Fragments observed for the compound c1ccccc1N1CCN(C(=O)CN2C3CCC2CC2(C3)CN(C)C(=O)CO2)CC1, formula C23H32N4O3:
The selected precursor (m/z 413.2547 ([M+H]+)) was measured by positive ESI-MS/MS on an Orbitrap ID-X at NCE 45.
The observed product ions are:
+++ > 30 %: [223.1442 [C12H19N2O2+]]
++ 5–30 %: [82.0649 [C5H8N+], 134.0963 [C9H12N+], 413.2547 [C23H33N4O3+]]
+ ≤ 5 %: [84.0806 [C5H10N+], 128.0705 [C6H10NO2+], 142.0862 [C7H12NO2+], 251.1392 [C13H19N2O3+]]
